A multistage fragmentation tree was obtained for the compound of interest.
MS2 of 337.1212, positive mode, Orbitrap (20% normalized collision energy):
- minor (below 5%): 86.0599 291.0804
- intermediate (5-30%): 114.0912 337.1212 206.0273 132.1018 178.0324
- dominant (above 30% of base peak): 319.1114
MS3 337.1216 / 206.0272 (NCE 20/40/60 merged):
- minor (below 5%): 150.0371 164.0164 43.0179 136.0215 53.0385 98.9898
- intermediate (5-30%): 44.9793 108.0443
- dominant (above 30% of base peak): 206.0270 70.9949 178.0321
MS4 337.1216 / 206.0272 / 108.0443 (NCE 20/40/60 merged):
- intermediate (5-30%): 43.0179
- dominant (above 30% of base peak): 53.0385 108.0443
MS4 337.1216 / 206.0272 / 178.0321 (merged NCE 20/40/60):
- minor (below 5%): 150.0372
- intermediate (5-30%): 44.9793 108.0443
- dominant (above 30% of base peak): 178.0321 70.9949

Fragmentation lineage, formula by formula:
C16H21N2O4S+, minus C6H13NO2 gives C10H8NO2S+, minus C4H2OS gives C6H6NO+
C16H21N2O4S+, minus C6H13NO2 gives C10H8NO2S+, minus CO gives C9H8NOS+
- Adduct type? [M+H]+
- Top-ranked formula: C16H20N2O4S
- Connectivity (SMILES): Cc1ccc(-c2nc(CC(=O)N3CCOCC3CCO)cs2)o1
